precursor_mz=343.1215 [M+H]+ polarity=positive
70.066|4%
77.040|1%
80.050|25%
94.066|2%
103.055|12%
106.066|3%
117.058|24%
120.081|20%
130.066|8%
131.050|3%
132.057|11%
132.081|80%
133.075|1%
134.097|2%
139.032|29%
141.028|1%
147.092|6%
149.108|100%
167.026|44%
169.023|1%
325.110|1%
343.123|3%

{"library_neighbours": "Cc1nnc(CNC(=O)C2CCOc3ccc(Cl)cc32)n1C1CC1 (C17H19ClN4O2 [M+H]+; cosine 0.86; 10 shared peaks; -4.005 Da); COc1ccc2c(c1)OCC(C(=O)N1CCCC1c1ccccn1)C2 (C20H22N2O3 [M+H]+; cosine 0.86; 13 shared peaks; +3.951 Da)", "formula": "C19H19ClN2O2", "fragments": "167.026 C9H8ClO+; 149.108 C9H13N2+; 139.032 C8H8Cl+; 132.081 C9H10N+; 80.050 C5H6N+", "diagnostic_ions": "70.066 = pyrrolinium (proline/pyrrolidine immonium)", "smiles": "O=C(C1COc2ccc(Cl)cc2C1)N1CCCC1c1ccccn1", "name": "2-[1-(6-chloro-3,4-dihydro-2H-1-benzopyran-3-carbonyl)pyrrolidin-2-yl]pyridine", "instrument": "Bruker timsTOF Pro 2", "collision_energy": "40 eV", "ccs": "176.4"}
